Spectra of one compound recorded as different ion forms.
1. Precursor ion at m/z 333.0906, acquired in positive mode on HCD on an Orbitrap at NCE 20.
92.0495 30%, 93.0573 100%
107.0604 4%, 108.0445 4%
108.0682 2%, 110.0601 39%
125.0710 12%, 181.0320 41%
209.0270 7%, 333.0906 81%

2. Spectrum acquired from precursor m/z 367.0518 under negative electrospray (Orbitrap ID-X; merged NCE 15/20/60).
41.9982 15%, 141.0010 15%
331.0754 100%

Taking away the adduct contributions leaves 332.0833 from 333.0906 as [M+H]+; 332.0824 from 367.0518 as [M+Cl]-.
Q: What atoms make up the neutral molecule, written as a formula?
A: C16H16N2O4S
Q: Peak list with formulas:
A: from the [M+H]+ precursor, 181.0320 C9H9O2S+, 125.0710 C6H9N2O+, 110.0601 C6H8NO+, 93.0573 C6H7N+, 92.0495 C6H6N+
Q: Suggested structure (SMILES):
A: O=C(NOCc1cccnc1)C1CCS(=O)(=O)c2ccccc21
